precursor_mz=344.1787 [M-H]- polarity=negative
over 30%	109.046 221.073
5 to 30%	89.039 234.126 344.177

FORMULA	C19H24FN3O2
PRECURSOR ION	C19H23FN3O2-
FRAGMENTS	234.126 C12H16N3O2-, 221.073 C11H10FN2O2-, 109.046 C7H6F-, 89.039 C7H5-
SMILES	O=C(Cc1cccc(F)c1)NCCNC(=O)N1CC2CC=CCC2C1
NAME	N-{2-[(2,3,3a,4,7,7a-hexahydro-1H-isoindole-2-carbonyl)amino]ethyl}-2-(3-fluorophenyl)acetamide
INSTRUMENT	Bruker timsTOF Pro 2
COLLISION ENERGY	20/40/60 eV combined
CCS	182.8
